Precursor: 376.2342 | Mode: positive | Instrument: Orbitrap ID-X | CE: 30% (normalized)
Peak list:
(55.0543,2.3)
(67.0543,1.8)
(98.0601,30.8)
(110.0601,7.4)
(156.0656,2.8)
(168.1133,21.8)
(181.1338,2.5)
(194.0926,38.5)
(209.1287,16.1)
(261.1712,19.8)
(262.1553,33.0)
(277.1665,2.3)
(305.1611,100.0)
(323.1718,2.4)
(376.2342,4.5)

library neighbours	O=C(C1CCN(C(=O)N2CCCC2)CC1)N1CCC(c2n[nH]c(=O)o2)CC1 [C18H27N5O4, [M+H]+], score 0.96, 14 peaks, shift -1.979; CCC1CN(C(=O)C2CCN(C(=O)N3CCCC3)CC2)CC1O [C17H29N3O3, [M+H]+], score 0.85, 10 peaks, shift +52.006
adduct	[M+H]+
neutral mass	375.2270
candidate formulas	C19H29N5O3 (-0.3 ppm), C10H31FN9O3P (-0.6 ppm), C19H37NO2S2 (+0.9 ppm), C16H33ClF3N3O (+1.3 ppm), C17H34N3O4P (-4.7 ppm); 15 CHNOPSFCl formulas within 5 ppm
formula	C19H29N5O3
fragments	305.1611 C15H21N4O3+, 262.1553 C14H20N3O2+, 194.0926 C9H12N3O2+, 168.1133 C8H14N3O+, 98.0601 C5H8NO+
neutral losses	C4H9N (pyrrolidine) to 305.1611
rdbe	8
smiles	Cc1noc(C2CCN(C(=O)C3CCN(C(=O)N4CCCC4)CC3)CC2)n1
